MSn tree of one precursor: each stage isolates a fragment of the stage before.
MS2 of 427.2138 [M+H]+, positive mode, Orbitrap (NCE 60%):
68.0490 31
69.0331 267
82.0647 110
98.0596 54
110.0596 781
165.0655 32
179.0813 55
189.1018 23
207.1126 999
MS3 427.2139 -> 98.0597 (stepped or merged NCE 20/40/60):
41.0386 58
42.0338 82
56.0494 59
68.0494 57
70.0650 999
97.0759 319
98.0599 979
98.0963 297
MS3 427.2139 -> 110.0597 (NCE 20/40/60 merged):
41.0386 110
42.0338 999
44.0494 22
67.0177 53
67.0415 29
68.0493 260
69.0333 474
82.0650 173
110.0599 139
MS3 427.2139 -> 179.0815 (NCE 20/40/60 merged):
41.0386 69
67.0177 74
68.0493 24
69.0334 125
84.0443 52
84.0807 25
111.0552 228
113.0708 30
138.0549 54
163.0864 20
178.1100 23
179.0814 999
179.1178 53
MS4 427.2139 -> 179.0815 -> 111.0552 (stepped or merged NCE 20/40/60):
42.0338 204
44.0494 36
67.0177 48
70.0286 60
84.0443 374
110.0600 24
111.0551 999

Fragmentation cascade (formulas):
C23H28FN4O3+ -(C14H17FN2O)-> C9H11N2O2+ -(C4H4O)-> C5H7N2O+
Formula: C23H27FN4O3
Class: Organoheterocyclic compounds / Pyridopyrimidines
Name: Paliperidone
Smiles: Cc1nc2n(c(=O)c1CCN1CCC(c3noc4cc(F)ccc34)CC1)CCCC2O
